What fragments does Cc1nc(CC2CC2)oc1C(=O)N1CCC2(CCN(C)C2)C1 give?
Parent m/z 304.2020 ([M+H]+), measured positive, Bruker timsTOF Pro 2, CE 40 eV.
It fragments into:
Medium (5-30%): [304.2023 [C17H26N3O2+], 167.1187 [C9H15N2O+], 124.1134 [C8H14N+], 110.0971 [C7H12N+], 108.0814 [C7H10N+], 96.0813 [C6H10N+]]
Large (above 30% of base peak): [164.0712 [C9H10NO2+], 136.0764 [C8H10NO+]]
